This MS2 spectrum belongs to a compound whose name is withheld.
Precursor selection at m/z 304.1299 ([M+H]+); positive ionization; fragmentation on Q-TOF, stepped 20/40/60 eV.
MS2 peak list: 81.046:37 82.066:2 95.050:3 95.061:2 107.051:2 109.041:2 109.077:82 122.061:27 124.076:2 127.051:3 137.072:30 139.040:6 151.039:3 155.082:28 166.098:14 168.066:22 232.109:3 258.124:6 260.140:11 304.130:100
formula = C15H17N3O4
smiles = CCn1cc(CC(=O)N2CCc3occc3C2C(=O)O)cn1
